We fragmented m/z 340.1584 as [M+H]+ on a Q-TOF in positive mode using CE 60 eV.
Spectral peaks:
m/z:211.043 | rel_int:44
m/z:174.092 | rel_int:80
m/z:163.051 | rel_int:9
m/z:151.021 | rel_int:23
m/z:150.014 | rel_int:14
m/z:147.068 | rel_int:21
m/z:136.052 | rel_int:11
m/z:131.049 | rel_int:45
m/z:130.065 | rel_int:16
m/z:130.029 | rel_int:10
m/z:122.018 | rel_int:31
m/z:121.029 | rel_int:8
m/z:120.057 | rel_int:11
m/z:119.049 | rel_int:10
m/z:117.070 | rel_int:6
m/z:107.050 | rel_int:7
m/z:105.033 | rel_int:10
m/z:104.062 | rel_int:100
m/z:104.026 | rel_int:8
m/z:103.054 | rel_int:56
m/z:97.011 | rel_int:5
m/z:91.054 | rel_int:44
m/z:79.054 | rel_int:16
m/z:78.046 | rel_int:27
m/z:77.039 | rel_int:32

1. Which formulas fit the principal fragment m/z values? 174.092 C11H12NO+; 131.049 C9H7O+; 104.062 C8H8+; 103.054 C8H7+; 91.054 C7H7+
2. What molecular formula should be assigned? C17H25NO4S
3. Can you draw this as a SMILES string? CCc1ccc(C(=O)N2CCOCC2(C)CC)cc1S(C)(=O)=O
